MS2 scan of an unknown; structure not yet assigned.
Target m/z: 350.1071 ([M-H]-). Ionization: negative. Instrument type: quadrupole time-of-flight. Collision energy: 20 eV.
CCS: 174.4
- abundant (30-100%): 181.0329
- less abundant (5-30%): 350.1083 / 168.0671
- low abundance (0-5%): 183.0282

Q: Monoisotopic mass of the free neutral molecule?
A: 351.1140
Q: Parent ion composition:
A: C17H20NO5S-
Q: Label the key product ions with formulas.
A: 181.0329 C9H9O2S-; 168.0671 C8H10NO3-
Q: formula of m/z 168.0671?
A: C8H10NO3-
Q: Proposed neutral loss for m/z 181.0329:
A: C8H11NO3
Q: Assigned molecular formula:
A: C17H21NO5S
Q: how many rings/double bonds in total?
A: 8
Q: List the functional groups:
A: carboxylic acid, amide, sulfone, benzene ring, pyrrolidine
Q: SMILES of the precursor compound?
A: O=C(O)C1CCN(C(=O)CCS(=O)(=O)c2ccc3c(c2)CCC3)C1
